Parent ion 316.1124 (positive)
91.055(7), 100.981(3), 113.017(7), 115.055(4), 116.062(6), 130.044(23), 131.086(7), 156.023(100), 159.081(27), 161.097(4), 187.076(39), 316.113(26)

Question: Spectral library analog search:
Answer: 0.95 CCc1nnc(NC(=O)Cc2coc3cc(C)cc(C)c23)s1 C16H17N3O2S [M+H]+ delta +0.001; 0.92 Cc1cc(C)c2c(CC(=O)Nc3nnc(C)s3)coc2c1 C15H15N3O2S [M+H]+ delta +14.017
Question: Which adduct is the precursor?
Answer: [M+H]+
Question: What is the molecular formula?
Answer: C16H17N3O2S
Question: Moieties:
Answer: amide, benzene ring, furan
Question: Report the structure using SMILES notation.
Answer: CCc1nnc(NC(=O)Cc2coc3c(C)c(C)ccc23)s1
Question: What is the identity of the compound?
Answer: 2-(6,7-dimethyl-1-benzofuran-3-yl)-N-(5-ethyl-1,3,4-thiadiazol-2-yl)acetamide
Question: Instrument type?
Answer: Bruker timsTOF Pro 2
Question: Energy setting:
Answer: 20/40/60 eV combined
Question: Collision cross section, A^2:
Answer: 178.2
